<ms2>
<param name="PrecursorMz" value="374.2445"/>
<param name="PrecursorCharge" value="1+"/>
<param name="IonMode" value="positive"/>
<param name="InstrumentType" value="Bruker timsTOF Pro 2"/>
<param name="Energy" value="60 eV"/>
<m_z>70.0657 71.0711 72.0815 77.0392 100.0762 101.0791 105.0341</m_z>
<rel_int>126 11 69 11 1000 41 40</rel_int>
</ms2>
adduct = [M+H]+
formula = C21H31N3O3
groups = amide; tertiary amine; benzene ring; piperidine; morpholine
smiles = C1CN(C)C(C(=O)N(CCC)C2CCN(C(=O)c3ccccc3)CC2)CO1
